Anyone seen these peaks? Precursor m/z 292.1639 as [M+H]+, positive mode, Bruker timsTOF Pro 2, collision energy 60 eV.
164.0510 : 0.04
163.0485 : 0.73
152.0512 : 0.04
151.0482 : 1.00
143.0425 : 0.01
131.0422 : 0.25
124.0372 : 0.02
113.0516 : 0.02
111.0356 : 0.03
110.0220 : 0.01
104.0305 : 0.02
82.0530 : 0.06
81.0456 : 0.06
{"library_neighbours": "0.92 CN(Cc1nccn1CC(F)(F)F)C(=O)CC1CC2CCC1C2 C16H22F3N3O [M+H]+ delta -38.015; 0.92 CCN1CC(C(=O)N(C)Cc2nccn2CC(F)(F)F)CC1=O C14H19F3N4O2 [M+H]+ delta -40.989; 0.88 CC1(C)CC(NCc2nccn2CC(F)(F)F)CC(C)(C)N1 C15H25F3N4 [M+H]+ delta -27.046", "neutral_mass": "291.1558", "formula": "C13H20F3N3O", "precursor_ion": "C13H21F3N3O+", "smiles": "CN(Cc1nccn1CC(F)(F)F)C(=O)CC(C)(C)C"}
